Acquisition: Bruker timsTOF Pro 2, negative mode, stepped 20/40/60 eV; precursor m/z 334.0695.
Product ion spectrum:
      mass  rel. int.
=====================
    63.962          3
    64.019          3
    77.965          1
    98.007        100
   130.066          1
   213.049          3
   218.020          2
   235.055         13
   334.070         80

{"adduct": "[M-H]-", "formula": "C15H17N3O2S2", "smiles": "Cc1cnc(C(C)(C)NS(=O)(=O)Cc2cccc(C#N)c2)s1"}
